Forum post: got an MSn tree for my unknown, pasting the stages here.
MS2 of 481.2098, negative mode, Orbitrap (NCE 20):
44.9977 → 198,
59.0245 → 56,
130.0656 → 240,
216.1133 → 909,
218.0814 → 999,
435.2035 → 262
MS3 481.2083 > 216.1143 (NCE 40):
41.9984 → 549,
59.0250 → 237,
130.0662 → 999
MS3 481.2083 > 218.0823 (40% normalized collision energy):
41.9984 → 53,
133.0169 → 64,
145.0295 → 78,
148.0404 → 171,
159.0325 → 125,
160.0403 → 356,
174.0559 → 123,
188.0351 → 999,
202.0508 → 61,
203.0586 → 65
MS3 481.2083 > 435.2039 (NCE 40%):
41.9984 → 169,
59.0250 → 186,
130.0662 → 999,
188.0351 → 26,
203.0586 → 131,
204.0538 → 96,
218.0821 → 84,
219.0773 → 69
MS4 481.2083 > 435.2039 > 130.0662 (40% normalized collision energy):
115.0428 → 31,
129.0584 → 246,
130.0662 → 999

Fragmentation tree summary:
C25H29N4O6- -(C13H15NO5)-> C12H14N3O-
C25H29N4O6- -(C13H17N3O3)-> C12H12NO3-
C25H29N4O6- -(CH2O2)-> C24H27N4O4- -(C15H19N3O4)-> C9H8N-
1. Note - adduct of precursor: [M+HCOO]-
2. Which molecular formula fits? C24H28N4O4
3. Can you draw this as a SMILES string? COc1ccc(N2CC(NC(=O)NCCn3c(C)cc4ccccc43)CC2=O)cc1OC
